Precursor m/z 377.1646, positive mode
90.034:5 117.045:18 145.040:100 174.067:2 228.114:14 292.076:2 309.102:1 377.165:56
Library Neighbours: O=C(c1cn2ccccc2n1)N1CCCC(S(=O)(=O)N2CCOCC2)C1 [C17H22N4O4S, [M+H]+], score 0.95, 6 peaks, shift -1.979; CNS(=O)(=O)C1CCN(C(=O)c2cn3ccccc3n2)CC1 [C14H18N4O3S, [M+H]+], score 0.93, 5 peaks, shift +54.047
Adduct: [M+H]+
Formula: C18H24N4O3S
Smiles: O=C(c1cn2ccccc2n1)N1CCCC(S(=O)(=O)NC2CCCC2)C1
Instrument: Bruker timsTOF Pro 2
Collision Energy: stepped 20/40/60 eV
Ccs: 187.6
